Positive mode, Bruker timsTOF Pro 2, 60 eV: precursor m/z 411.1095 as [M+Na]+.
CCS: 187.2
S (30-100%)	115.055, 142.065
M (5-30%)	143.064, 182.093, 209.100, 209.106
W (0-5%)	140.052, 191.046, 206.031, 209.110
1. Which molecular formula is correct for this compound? C18H20N4O4S
2. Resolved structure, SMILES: COC1CC(c2nc(C)no2)N(S(=O)(=O)c2cccc3cc(C)cnc23)C1
